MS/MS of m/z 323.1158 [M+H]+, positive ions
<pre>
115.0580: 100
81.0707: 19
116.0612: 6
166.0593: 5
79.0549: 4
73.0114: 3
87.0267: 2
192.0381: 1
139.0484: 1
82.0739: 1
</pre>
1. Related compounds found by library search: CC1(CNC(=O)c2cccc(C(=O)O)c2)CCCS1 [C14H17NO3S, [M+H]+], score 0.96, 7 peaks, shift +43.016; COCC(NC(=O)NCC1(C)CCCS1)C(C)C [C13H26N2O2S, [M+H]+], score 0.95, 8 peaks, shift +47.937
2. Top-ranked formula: C12H17F3N4OS
3. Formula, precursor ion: C12H18F3N4OS+
4. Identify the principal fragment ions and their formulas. 166.0593 C5H7F3N3+; 115.0580 C6H11S+; 81.0707 C6H9+
5. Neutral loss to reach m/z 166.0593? C7H11NOS
6. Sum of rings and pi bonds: 5
7. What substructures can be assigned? urea, thioether, pyrazole, trifluoromethyl
8. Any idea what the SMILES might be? CC1(CNC(=O)Nc2cnn(CC(F)(F)F)c2)CCCS1
9. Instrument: Bruker timsTOF Pro 2
10. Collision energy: 40 eV
11. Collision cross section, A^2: 170.0
